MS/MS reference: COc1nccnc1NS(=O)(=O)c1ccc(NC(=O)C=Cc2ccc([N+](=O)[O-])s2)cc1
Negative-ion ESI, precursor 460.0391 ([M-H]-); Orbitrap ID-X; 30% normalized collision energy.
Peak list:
M/Z	height
273.0331	100
226.0326	70
272.0253	23
317.0488	17
364.0494	13
460.0373	12
304.0094	11
41.9983	11
